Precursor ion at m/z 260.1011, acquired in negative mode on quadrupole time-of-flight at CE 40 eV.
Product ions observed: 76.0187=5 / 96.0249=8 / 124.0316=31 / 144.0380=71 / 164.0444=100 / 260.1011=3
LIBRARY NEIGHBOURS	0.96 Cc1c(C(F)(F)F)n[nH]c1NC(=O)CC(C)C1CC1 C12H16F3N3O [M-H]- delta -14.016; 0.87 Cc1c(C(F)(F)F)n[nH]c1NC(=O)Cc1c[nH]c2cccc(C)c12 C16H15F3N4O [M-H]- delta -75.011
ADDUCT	[M-H]-
CANDIDATE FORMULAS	C9H19N5S2 (+0.7 ppm), C11H14F3N3O (-2.0 ppm), C11H20ClN3S (+6.6 ppm), C7H16N7O2P (-7.4 ppm), C8H16ClN7O (-8.1 ppm); 14 CHNOPSFCl formulas within 10 ppm
FORMULA	C11H14F3N3O
GROUPS	amide; pyrazole; trifluoromethyl
SMILES	Cc1c(C(F)(F)F)n[nH]c1NC(=O)C1CCCC1
